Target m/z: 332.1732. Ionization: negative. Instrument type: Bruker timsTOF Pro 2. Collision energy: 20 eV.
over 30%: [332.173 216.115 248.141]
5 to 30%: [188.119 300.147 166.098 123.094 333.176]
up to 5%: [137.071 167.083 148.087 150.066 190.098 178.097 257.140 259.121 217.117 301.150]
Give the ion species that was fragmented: [M-H]-
So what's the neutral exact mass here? 333.1801
To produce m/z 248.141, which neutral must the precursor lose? C3H4N2O
Which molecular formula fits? C16H23N5O3
Structure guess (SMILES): COC1CC(c2nc(C)no2)N(C(=O)c2cc(CC(C)C)n[nH]2)C1
Library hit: 5-[(2R,4R)-4-methoxy-1-[3-(2-methylpropyl)-1H-pyrazole-5-carbonyl]pyrrolidin-2-yl]-3-methyl-1,2,4-oxadiazole
